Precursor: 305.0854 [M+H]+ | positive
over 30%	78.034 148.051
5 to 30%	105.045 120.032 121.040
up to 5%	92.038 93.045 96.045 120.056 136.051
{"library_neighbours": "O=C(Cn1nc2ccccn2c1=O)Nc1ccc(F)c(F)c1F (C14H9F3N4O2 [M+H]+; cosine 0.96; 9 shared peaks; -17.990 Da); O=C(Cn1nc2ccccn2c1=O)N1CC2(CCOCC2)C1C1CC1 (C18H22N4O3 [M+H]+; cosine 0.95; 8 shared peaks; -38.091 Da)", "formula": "C14H10F2N4O2", "fragments": "148.051 C7H6N3O+", "rdbe": "11", "smiles": "O=C(Cn1nc2ccccn2c1=O)Nc1cc(F)ccc1F", "name": "N-(2,5-difluorophenyl)-2-{3-oxo-2H,3H-[1,2,4]triazolo[4,3-a]pyridin-2-yl}acetamide", "instrument": "Bruker timsTOF Pro 2", "collision_energy": "40 eV", "ccs": "166.4"}
